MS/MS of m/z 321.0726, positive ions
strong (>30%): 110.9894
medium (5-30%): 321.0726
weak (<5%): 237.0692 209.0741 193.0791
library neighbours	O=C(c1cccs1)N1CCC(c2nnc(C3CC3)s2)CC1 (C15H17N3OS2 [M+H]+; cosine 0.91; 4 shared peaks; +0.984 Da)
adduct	[M+H]+
candidate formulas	C15H16N2O2S2 (0.0 ppm), C11H12F3N4O2P (+1.0 ppm), C13H18FO4PS (+1.8 ppm), C12H17O8P (-2.4 ppm); 44 CHNOPSFCl formulas within 5 ppm
formula	C15H16N2O2S2
smiles	c1ccsc1C(=O)N1CCN(C(=O)c2cccs2)C(C)C1
instrument	Orbitrap ID-X
collision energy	20% (normalized)
